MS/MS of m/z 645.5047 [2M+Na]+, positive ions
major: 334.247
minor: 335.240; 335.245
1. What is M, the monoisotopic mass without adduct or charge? 311.2573
2. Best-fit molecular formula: C17H33N3O2
3. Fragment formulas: 334.247 C17H33N3NaO2+
4. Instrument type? Bruker timsTOF Pro 2
5. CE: stepped 20/40/60 eV
6. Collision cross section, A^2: 283.8
